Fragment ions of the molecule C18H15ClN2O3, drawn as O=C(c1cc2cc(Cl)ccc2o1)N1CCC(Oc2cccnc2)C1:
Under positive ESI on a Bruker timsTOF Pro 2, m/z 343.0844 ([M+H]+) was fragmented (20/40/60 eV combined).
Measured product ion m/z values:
> 96.045: 1.000
> 343.085: 0.903
> 178.990: 0.847
> 123.000: 0.310
> 248.048: 0.252
